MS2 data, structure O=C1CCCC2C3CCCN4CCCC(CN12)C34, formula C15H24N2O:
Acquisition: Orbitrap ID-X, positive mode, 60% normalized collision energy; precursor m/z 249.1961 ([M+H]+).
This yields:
x 96.0807 | rel 21.7 | ion C6H10N+
x 98.0600 | rel 23.5 | ion C5H8NO+
x 110.0964 | rel 30.6 | ion C7H12N+
x 112.0757 | rel 23.6 | ion C6H10NO+
x 148.1120 | rel 91.2 | ion C10H14N+
x 150.1276 | rel 42.9 | ion C10H16N+
x 176.1069 | rel 31.5 | ion C11H14NO+
x 249.1957 | rel 100.0 | ion C15H25N2O+
